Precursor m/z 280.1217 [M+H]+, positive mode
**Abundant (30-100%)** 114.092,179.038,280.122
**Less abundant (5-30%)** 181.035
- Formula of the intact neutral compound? C14H18ClN3O
- Annotated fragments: 179.038 C9H8ClN2+, 114.092 C6H12NO+
- What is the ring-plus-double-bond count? 7
- Elucidated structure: CC1COCCN1Cc1nc2cc(Cl)ccc2n1C
- MS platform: Bruker timsTOF Pro 2
- Which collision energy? 20 eV
- CCS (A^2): 165.8
